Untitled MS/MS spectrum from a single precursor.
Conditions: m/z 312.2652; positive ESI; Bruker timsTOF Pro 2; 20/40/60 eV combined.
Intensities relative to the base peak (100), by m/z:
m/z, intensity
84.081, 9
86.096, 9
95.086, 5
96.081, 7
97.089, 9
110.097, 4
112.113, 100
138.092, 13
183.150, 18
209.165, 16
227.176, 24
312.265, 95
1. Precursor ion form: [M+H]+
2. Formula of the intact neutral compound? C17H33N3O2
3. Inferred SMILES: CC(C)(O)C1CCCN1C(=O)NCC(C)(C)N1CCCCC1
